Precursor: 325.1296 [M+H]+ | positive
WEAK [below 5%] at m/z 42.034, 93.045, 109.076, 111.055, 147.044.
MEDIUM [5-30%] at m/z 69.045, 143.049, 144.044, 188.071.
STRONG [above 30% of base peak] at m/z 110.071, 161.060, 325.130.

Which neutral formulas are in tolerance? C17H16N4O3 (+0.3 ppm), C15H18F2N4S (+0.9 ppm), C12H19F3N4OS (-2.6 ppm), C12H17ClN8O (+2.9 ppm); 25 CHNOPSFCl formulas within 5 ppm
What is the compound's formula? C17H16N4O3
SMILES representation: C(=O)(Nc1ccnc(C)n1)C(C)N1C(=O)c2ccc(C)cc2C1=O
MS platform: Orbitrap ID-X
CE: stepped or merged NCE 15/20/30/60
